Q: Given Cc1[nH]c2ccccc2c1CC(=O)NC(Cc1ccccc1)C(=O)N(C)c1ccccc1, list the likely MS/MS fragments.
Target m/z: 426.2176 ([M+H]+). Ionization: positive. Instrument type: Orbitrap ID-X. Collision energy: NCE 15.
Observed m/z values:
108.0807 5
120.0808 27
144.0810 12
291.1493 100
319.1441 32
